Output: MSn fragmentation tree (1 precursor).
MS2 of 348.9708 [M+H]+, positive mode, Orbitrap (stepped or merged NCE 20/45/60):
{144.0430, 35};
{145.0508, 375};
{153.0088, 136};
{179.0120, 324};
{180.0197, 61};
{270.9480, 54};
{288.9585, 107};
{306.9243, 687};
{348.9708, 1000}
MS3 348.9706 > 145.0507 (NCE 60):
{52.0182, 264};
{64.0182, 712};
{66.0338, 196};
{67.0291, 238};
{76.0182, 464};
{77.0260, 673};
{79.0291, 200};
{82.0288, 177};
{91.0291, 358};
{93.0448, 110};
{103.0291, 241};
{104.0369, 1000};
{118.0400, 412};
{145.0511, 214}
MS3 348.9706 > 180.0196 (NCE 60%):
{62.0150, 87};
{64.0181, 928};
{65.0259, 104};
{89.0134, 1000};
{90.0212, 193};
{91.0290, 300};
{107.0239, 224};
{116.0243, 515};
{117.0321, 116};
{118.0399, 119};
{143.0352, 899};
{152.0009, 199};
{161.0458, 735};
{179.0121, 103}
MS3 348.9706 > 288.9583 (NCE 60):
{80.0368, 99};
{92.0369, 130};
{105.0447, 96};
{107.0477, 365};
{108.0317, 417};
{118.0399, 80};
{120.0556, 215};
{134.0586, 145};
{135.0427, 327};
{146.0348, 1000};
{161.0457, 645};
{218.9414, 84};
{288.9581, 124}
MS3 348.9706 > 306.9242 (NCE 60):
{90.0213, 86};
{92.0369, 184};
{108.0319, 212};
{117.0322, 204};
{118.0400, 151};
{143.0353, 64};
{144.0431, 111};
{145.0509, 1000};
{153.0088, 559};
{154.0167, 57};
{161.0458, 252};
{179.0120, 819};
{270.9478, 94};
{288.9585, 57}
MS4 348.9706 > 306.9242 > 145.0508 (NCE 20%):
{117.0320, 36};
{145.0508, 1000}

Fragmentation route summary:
C10H11ClIN4+ -(C3H6ClI)-> C7H5N4+
C10H11ClIN4+ -(C3H6I)-> C7H5ClN4+
C10H11ClIN4+ -(C3H6)-> C7H5ClIN4+ -(ClI)-> C7H5N4+
formula: C10H10ClIN4
smiles: n1(C(C)C)cc(-c2ccnc(Cl)n2)c(I)n1
